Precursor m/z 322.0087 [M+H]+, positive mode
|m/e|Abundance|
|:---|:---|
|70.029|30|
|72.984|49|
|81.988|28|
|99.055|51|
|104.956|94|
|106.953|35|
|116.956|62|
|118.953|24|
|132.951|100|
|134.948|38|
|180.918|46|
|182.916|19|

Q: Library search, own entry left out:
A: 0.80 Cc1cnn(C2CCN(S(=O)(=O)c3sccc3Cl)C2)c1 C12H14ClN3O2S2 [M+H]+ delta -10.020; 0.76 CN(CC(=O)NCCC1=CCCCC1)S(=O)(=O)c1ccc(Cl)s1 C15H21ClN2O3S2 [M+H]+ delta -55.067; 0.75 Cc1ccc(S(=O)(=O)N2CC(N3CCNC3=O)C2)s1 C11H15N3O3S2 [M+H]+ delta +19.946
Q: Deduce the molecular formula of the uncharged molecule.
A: C10H12ClN3O3S2
Q: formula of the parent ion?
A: C10H13ClN3O3S2+
Q: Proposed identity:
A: 1-{1-[(3-chlorothiophen-2-yl)sulfonyl]azetidin-3-yl}imidazolidin-2-one
Q: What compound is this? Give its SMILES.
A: C1(=O)NCCN1C1CN(S(=O)(=O)c2sccc2Cl)C1
Q: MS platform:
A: Bruker timsTOF Pro 2
Q: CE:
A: 60 eV
Q: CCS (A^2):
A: 162.0
